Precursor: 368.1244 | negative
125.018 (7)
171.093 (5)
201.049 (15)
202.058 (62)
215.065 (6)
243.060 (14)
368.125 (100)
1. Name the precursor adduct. [M-H]-
2. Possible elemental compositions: C20H20FN3OS (+1.5 ppm), C15H29ClNO3PS (+6.1 ppm), C11H19F3N7O2P (+7.3 ppm); 92 CHNOPSFCl formulas within 10 ppm
3. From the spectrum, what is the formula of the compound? C20H20FN3OS
4. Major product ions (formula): 243.060 C13H11N2OS-, 215.065 C12H11N2S-, 202.058 C11H10N2S-, 201.049 C11H9N2S-, 125.018 C5H5N2S-
5. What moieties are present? amide, thioether, benzene ring, imidazole, aryl fluoride
6. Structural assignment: Cc1[nH]c(SCC(=O)NCc2ccccc2F)nc1Cc1ccccc1
7. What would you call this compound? 2-[(4-benzyl-5-methyl-1H-imidazol-2-yl)sulfanyl]-N-[(2-fluorophenyl)methyl]acetamide
8. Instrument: Bruker timsTOF Pro 2
9. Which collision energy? 20/40/60 eV combined
10. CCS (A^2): 186.3
